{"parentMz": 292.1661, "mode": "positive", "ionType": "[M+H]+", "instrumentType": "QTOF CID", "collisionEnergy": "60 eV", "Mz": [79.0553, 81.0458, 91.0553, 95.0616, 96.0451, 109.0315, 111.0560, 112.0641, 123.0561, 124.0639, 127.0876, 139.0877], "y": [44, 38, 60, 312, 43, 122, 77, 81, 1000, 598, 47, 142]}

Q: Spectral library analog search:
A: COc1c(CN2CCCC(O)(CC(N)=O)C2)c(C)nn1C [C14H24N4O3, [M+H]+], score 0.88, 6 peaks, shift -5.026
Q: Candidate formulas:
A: C15H21N3O3 (+1.8 ppm), C12H22FN3O4 (-2.1 ppm), C8H18FN9O2 (+7.1 ppm), C12H25N3O3S (-9.8 ppm); 14 CHNOPSFCl formulas within 10 ppm
Q: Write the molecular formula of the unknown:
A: C15H21N3O3
Q: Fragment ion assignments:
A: 124.0639 C6H8N2O+; 123.0561 C6H7N2O+; 95.0616 C5H7N2+
Q: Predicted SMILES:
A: COc1c(CNC(=O)c2occc2C(C)C)c(C)nn1C
